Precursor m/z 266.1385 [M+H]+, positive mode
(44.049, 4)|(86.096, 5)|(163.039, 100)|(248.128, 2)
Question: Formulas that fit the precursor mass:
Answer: C14H19NO4 (-0.7 ppm), C9H20ClN5O2 (+2.5 ppm), C15H20FNS (+4.4 ppm); 6 CHNOPSFCl formulas within 5 ppm
Question: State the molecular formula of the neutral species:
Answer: C14H19NO4
Question: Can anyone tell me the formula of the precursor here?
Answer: C14H20NO4+
Question: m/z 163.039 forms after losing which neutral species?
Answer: C5H13NO
Question: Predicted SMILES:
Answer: CC(O)CCN(C)C(=O)c1cccc2c1OCCO2
Question: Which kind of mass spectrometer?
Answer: Orbitrap ID-X
Question: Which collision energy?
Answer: 30% (normalized)
